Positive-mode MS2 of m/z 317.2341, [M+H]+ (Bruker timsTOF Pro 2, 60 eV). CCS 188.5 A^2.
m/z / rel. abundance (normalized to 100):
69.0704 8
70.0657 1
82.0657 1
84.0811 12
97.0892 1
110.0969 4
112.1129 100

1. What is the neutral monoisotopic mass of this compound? 316.2263
2. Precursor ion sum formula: C18H29N4O+
3. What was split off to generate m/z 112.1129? C11H15N3O
4. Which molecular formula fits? C18H28N4O
5. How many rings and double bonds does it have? 7
6. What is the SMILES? O=C(c1cnn(CCN2CCCCC2)c1)N1CC2CCCC2C1
7. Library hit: 1-[2-(4-{octahydrocyclopenta[c]pyrrole-2-carbonyl}-1H-pyrazol-1-yl)ethyl]piperidine
